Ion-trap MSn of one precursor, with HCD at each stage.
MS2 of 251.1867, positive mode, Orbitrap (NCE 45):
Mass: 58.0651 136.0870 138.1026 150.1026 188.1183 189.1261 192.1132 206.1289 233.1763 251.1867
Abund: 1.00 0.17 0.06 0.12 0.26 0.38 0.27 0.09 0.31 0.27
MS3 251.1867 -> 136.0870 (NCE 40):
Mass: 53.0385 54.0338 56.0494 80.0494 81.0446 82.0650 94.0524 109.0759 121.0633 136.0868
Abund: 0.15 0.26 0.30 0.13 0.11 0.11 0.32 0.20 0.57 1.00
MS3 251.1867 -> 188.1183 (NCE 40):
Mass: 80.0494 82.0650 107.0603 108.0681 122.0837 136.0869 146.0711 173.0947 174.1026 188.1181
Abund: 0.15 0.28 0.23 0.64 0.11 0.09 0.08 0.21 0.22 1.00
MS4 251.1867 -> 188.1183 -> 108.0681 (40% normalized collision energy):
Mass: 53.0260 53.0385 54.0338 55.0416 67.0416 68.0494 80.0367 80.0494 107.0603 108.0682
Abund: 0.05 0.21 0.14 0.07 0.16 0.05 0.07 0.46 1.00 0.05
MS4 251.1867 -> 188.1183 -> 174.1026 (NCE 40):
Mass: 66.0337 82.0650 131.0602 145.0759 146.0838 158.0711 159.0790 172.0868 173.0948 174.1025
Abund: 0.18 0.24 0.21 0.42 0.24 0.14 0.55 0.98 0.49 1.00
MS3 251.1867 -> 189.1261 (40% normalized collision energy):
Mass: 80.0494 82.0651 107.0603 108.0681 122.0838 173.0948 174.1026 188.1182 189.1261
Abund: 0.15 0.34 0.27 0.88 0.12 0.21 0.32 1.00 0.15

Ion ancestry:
C13H23N4O+ -(C6H13NO)-> C7H10N3+
C13H23N4O+ -(C2H9NO)-> C11H14N3+ -(C5H6N)-> C6H8N2+
C13H23N4O+ -(C2H9NO)-> C11H14N3+ -(CH2)-> C10H12N3+
C13H23N4O+ -(C2H8NO)-> C11H15N3+
- Give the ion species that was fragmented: [M+H]+
- Which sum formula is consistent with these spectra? C13H22N4O
- Structure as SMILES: CCc1cc(N2CCC(O)(CN(C)C)C2)ncn1
